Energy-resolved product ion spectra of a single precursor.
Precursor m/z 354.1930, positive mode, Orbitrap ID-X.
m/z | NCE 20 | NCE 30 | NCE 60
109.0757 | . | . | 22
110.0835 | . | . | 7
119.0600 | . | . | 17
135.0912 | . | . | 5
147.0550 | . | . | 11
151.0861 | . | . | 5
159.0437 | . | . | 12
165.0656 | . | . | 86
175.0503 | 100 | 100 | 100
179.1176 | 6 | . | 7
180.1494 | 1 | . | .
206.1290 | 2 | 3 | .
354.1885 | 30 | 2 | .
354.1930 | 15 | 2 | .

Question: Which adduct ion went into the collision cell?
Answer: [M+H]+
Question: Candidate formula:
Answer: C19H23N5O2
Question: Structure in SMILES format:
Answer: CCn1cc(C2CCN(C(=O)c3ccc4[nH]c(=O)n(C)c4c3)CC2)cn1
